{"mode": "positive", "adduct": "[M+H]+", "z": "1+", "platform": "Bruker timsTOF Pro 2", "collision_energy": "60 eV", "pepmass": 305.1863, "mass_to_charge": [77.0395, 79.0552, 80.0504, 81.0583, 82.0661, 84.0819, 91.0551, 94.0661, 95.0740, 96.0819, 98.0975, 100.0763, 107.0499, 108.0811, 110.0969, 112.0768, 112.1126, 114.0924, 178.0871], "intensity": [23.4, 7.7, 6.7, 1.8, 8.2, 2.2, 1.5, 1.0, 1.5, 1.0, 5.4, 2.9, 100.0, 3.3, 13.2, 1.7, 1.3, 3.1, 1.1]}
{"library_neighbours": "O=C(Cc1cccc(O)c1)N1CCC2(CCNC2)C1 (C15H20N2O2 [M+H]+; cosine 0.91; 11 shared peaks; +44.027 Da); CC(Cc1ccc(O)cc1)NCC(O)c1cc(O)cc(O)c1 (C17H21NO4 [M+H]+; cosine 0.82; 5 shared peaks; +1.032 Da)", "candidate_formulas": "C17H24N2O3 (+1.1 ppm), C10H24N8OS (-1.2 ppm), C12H24F4N2O2 (+5.4 ppm), C17H24F4 (-7.9 ppm); 16 CHNOPSFCl formulas within 10 ppm", "formula": "C17H24N2O3", "smiles": "CCN1CCC2OCCN(C(=O)Cc3cccc(O)c3)C2C1"}
